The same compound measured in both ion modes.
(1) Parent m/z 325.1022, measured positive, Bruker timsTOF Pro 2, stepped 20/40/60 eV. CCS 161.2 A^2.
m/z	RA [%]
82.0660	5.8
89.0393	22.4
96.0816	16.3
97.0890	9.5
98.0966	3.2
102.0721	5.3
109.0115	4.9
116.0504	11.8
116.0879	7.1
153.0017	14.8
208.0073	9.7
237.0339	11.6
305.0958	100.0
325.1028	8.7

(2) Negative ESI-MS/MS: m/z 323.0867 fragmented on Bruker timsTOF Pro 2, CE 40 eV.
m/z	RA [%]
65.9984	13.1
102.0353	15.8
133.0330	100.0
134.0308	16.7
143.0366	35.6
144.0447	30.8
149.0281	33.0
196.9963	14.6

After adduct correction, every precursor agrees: 324.0949 from 325.1022 as [M+H]+; 324.0940 from 323.0867 as [M-H]-.
1. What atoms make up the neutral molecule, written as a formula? C15H17FN2O3S
2. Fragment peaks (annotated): from the [M+H]+ precursor, 305.0958 C15H17N2O3S+; 208.0073 C9H6NO3S+; 116.0879 C6H11FN+; 97.0890 C6H11N+; 96.0816 C6H10N+
3. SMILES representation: CC1(F)CCCN(S(=O)(=O)c2ccccc2-c2ccno2)C1
